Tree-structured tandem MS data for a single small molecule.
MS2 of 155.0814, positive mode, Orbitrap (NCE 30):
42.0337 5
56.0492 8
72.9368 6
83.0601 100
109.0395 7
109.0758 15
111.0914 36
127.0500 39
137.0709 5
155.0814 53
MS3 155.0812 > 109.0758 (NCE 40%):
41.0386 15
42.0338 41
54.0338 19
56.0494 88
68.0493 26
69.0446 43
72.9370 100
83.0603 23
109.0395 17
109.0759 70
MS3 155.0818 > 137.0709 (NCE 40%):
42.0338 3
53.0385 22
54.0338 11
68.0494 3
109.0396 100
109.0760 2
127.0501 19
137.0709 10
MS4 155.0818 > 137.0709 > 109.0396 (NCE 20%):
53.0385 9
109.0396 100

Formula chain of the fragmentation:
C7H11N2O2+ -(CH2O2)-> C6H9N2+
C7H11N2O2+ -(H2O)-> C7H9N2O+ -(C2H4)-> C5H5N2O+
- So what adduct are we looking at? [M+H]+
- MolecularFormula: C7H10N2O2
- Can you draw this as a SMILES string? CCn1ncc(C(=O)O)c1C
